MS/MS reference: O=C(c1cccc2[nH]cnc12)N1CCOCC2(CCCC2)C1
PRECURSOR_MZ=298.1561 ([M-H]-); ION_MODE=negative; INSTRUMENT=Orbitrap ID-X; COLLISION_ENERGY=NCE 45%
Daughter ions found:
Product m/z | RA
:--- | :---
97.0653 | 104
108.0213 | 40
116.0375 | 81
117.0452 | 505
145.0397 | 37
161.0350 | 999
186.0665 | 61
268.1447 | 83
272.1394 | 41
298.1554 | 531
